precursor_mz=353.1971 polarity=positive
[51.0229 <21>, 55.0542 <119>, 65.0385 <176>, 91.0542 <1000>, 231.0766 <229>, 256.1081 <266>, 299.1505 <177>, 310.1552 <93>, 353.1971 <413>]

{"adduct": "[M+H]+", "formula": "C20H24N4O2", "diagnostic_ions": "91.0542 = benzyl/tropylium", "smiles": "O=C(c1cnc(OCc2ccccc2)cn1)N1CCN(CC2CC2)CC1", "instrument": "Orbitrap ID-X, MSn scans merged into one pseudo-MS2", "collision_energy": "merged NCE 20/30/40/60"}
